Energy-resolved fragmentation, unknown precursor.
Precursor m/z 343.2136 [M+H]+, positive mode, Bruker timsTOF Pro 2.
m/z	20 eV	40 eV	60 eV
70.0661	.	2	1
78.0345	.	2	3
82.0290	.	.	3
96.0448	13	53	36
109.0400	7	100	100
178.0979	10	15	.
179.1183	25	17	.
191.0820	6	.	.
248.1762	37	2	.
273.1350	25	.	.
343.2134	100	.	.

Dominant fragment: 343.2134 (C19H27N4O2+) at low energy, 109.0400 (C5H5N2O+) at high energy.
fragments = 273.1350 C14H17N4O2+; 248.1762 C14H22N3O+; 179.1183 C10H15N2O+; 178.0979 C9H12N3O+; 109.0400 C5H5N2O+; 96.0448 C5H6NO+
formula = C19H26N4O2
smiles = c1nn(C(CC)CC)c(C)c1C(=O)N1CCC(Oc2cccnc2)C1
